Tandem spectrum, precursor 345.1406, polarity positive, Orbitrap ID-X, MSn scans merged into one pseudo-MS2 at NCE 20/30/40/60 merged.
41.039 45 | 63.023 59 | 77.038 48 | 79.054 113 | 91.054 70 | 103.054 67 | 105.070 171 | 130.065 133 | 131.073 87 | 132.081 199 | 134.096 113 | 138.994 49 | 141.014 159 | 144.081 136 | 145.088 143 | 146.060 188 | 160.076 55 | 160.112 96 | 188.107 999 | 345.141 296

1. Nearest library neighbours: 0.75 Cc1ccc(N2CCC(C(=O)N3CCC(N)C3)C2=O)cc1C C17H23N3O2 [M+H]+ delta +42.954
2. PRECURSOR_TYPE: [M+H]+
3. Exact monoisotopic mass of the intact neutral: 344.1336
4. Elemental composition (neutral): C19H18F2N2O2
5. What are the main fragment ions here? 188.107 C12H14NO+; 146.060 C9H8NO+; 132.081 C9H10N+
6. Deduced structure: Cc1ccc(N2CCC(NC(=O)c3cc(F)cc(F)c3)C2=O)cc1C
